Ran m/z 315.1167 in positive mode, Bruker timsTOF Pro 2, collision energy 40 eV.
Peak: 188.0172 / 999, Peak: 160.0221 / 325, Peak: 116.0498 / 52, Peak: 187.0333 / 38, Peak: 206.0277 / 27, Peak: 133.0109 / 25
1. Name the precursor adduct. [M+H]+
2. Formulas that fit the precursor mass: C17H18N2O2S (+1.7 ppm), C18H19O3P (+7.1 ppm), C19H16F2O2 (-7.7 ppm); 53 CHNOPSFCl formulas within 10 ppm
3. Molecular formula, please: C17H18N2O2S
4. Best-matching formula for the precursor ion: C17H19N2O2S+
5. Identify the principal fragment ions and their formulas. 188.0172 C10H6NOS+; 187.0333 C10H7N2S+; 160.0221 C9H6NS+
6. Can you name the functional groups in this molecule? amide; benzene ring; morpholine; thiazole
7. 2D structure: C(=O)(c1csc(-c2ccccc2)n1)N1CCOC2CCCC21
